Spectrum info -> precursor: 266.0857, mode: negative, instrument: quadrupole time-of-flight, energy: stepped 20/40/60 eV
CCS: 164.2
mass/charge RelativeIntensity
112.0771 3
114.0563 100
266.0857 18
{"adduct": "[M-H]-", "formula": "C13H17NO3S", "fragments": "114.0563 C5H8NO2-, 112.0771 C6H10NO-", "groups": "carboxylic acid, amide, pyrrolidine, thiophene", "smiles": "O=C(O)C1CCCN1C(=O)CCCc1cccs1"}
